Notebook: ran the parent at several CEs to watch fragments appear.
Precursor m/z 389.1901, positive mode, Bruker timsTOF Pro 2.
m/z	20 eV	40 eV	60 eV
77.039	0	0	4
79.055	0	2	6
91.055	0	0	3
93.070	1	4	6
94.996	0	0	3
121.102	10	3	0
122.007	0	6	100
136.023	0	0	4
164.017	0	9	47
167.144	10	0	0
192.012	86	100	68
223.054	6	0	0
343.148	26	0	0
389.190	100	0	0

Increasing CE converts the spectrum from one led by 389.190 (C21H29N2O3S+) to one led by 122.007 (C6H4NS+).
{"adduct": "[M+H]+", "fragments": "343.148 C19H23N2O2S+, 192.012 C9H6NO2S+, 164.017 C8H6NOS+, 122.007 C6H4NS+, 121.102 C9H13+", "formula": "C21H28N2O3S", "smiles": "CCOC1CC(N(C)C(=O)c2ccc3c(c2)NC(=O)CS3)C12CCCCC2"}
